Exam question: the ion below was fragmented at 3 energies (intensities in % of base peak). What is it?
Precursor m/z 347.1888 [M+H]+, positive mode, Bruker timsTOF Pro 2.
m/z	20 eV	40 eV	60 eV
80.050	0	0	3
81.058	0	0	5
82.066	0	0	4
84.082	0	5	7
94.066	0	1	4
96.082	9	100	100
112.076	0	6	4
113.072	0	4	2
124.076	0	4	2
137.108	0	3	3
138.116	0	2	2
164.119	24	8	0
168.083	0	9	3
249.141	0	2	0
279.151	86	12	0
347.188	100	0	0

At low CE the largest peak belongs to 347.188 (C18H24FN4O2+); by high CE, 96.082 (C6H10N+) is largest.
Question: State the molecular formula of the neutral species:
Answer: C18H23FN4O2
Question: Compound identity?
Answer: N-[2-(3-fluorophenoxy)ethyl]-2-{2-[(1H-pyrazol-1-yl)methyl]pyrrolidin-1-yl}acetamide
Question: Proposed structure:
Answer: O=C(CN1CCCC1Cn1cccn1)NCCOc1cccc(F)c1
